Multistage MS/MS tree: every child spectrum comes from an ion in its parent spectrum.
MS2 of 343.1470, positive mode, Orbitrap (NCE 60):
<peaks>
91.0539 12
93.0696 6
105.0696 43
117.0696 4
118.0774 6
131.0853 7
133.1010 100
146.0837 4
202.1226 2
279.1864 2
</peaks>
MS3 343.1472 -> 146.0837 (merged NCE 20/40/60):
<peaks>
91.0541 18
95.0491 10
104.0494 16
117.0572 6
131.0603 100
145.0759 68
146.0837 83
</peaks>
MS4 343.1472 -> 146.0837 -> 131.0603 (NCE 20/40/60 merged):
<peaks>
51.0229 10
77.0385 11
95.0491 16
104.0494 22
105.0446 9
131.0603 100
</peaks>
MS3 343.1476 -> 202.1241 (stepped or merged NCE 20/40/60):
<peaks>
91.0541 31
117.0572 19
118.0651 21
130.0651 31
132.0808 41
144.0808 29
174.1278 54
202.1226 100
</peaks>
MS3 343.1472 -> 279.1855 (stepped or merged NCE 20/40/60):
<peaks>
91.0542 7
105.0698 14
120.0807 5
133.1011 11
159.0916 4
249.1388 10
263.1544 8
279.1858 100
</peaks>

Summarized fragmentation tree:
C19H23N2O2S+ -(C10H13O2S)-> C9H10N2+ -(CH3)-> C8H7N2+
Q: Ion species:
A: [M+H]+
Q: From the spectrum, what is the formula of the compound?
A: C19H22N2O2S
Q: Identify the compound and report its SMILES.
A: Cc1cc2ncn(S(=O)(=O)c3c(C)c(C)cc(C)c3C)c2cc1C
